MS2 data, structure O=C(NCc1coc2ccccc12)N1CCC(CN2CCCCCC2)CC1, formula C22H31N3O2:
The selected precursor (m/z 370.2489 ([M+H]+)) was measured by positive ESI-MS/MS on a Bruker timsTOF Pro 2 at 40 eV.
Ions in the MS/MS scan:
LARGE (>30%) | 98.097 [C6H12N+] / 131.050 [C9H7O+]
MEDIUM (5-30%) | 112.112 [C7H14N+] / 223.181 [C13H23N2O+]
SMALL (<5%) | 124.076 [C7H10NO+] / 126.092 [C7H12NO+]
CCS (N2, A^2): 182.2
